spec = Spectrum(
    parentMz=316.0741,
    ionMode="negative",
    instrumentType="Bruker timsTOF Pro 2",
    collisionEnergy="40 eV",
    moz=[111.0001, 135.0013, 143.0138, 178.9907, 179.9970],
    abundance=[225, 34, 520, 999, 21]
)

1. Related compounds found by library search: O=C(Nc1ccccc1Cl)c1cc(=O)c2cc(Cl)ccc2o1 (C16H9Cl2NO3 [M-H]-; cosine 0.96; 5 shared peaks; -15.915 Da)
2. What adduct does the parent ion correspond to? [M-H]-
3. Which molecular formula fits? C17H16ClNO3
4. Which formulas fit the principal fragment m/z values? 178.9907 C9H4ClO2-, 143.0138 C9H3O2-, 135.0013 C8H4Cl-
5. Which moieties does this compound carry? amide, benzene ring, aryl chloride
6. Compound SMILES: O=C(NC(C1CC1)C1CC1)c1cc(=O)c2cc(Cl)ccc2o1
